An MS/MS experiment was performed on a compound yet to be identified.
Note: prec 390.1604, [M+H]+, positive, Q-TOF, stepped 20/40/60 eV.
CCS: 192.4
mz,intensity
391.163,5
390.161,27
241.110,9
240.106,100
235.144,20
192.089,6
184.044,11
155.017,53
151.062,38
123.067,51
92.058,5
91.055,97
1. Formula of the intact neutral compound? C18H23N5O3S
2. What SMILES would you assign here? Cc1ccc(S(=O)(=O)NC(CC(C)C)c2nc(-c3ccn(C)n3)no2)cc1
3. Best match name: 4-methyl-N-{3-methyl-1-[3-(1-methyl-1H-pyrazol-3-yl)-1,2,4-oxadiazol-5-yl]butyl}benzene-1-sulfonamide
